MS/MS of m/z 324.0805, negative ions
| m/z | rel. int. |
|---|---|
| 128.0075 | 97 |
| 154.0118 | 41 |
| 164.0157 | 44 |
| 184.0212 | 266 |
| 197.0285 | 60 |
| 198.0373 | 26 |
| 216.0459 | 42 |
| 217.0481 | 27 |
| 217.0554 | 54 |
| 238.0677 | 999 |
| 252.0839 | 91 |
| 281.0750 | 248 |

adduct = [M-H]-
formula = C14H13F2N3O4
fragments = 238.0677 C12H10F2NO2-; 184.0212 C8H4F2NO2-; 164.0157 C8H3FNO2-; 154.0118 C7H2F2NO-
smiles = O=C(c1ccc(F)c(O)c1F)N1CCC(c2n[nH]c(=O)o2)CC1
instrument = Bruker timsTOF Pro 2
collision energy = 40 eV
ccs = 179.3
